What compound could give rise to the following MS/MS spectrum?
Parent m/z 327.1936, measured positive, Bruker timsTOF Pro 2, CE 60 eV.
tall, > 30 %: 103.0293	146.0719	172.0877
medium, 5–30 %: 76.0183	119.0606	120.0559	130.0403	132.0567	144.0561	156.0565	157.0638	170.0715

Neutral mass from [M+H]+: 327.1936 - 1.0073 = 326.1863 Da.
How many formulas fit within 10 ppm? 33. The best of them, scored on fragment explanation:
C14H23FN6O2 -1.0 ppm, 66%
C17H22N6O +2.5 ppm, 100%
C15H27N4O2P -2.6 ppm, 63%
On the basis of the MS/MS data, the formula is C17H22N6O (+2.5 ppm; 10 rings and double bonds).
Can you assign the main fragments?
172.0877 C10H10N3+, loss of C7H13N3O
146.0719 C8H8N3+, loss of C9H15N3O
144.0561 C8H6N3+, loss of C9H17N3O
119.0606 C7H7N2+, loss of C10H16N4O
103.0293 C6H3N2+, loss of C11H20N4O
Substructure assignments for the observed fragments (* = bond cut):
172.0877 *CCN(CC*)c1cc(C#N)ccn1
103.0293 *c1cc(C#N)ccn1
Hence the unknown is c1cc(C#N)cc(N2CCN(Cc3noc(C(C)(C)C)n3)CC2)n1, corresponding to C17H22N6O.
